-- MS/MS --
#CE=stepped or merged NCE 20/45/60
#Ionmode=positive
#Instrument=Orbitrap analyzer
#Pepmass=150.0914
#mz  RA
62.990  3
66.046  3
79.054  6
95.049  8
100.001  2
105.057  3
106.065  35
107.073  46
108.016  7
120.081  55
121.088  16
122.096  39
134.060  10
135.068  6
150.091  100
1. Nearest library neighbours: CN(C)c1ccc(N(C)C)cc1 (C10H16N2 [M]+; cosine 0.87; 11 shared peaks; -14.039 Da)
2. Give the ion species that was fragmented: [M+H]+
3. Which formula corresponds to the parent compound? C9H11NO
4. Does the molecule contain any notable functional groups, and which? aldehyde, aniline nitrogen, benzene ring
5. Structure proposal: N(C)(C)c1ccc(C=O)cc1
6. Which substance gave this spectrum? 4-(DIMETHYLAMINO)BENZALDEHYDE
